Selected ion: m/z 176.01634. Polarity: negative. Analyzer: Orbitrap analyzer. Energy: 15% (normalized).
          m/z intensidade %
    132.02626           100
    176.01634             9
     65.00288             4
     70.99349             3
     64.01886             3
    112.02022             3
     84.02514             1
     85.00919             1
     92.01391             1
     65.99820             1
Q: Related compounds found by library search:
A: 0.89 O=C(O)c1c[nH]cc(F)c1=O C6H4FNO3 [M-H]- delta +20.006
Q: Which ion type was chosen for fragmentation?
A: [M-H]-
Q: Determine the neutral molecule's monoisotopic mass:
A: 177.0237
Q: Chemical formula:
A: C6H5F2NO3
Q: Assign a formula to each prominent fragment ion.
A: 132.02626 C5H4F2NO-; 65.00288 C4HO-
Q: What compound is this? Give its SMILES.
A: c1(C(=O)O)c(C)noc1C(F)F
